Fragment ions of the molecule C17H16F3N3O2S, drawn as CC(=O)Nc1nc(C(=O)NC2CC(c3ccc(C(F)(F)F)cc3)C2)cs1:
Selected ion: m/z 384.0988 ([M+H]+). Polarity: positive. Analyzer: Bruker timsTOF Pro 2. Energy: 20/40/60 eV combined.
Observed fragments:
# large, above 30% of base peak
384.0997; 199.0735; 186.0338; 169.0073; 159.0422; 126.9961
# medium, 5-30%
342.0899; 179.0675; 164.0437; 159.0601; 130.0784; 99.0018
Ion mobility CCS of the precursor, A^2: 279.5
